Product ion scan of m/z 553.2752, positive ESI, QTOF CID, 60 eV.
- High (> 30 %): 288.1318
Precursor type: [2M+Na]+. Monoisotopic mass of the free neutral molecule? 265.1426. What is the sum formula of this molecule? C13H19N3O3. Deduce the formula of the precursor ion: C26H38N6NaO6+. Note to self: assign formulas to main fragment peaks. 288.1318 C13H19N3NaO3+.
